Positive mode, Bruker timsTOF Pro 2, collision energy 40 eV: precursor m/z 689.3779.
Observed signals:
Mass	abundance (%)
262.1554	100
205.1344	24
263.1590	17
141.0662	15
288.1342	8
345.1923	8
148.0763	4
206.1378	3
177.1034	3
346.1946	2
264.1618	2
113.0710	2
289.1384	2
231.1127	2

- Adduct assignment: [2M+H]+
- Molecular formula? C18H24N4O3
- Peak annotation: 345.1923 C18H25N4O3+, 288.1342 C15H18N3O3+, 262.1554 C14H20N3O2+, 205.1344 C12H17N2O+, 148.0763 C9H10NO+, 141.0662 C6H9N2O2+
- Assigned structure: CNC(=O)c1ccc(CN(C(=O)CNC(=O)NC2CC2)C2CC2)cc1
